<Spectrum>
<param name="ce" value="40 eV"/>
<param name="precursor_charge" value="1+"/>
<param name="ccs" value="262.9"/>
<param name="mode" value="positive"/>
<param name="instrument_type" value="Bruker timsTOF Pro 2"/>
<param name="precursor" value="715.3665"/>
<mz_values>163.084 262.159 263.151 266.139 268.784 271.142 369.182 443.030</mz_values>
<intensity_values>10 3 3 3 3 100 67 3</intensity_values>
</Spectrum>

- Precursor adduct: [2M+Na]+
- Computed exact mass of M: 346.1893
- Molecular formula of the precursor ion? C38H52N4NaO8+
- Fragment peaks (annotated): 271.142 C14H20N2NaO2+; 163.084 C7H12N2NaO+
- Peak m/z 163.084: C7H12N2NaO+
- Determine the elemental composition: C19H26N2O4
- Double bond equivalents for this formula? 8
- functional_groups: carboxylic acid; amide; tertiary amine; benzene ring; piperazine
- Propose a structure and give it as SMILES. Cc1ccccc1OC(C)C(=O)N1CCN(C(C(=O)O)C2CC2)CC1
- What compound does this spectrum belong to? 2-cyclopropyl-2-{4-[2-(2-methylphenoxy)propanoyl]piperazin-1-yl}acetic acid
